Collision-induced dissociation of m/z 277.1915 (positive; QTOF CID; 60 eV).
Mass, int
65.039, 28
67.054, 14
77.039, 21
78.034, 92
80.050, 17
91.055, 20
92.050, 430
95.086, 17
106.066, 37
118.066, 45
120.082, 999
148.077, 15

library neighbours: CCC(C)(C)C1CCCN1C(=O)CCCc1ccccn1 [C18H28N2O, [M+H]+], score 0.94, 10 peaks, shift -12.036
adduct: [M+H]+
formula: C16H24N2O2
fragments: 120.082 C8H10N+, 92.050 C6H6N+, 78.034 C5H4N+
groups: amide, alcohol, pyridine
smiles: O=C(CCCc1ccccn1)NCC1CCCCC1O
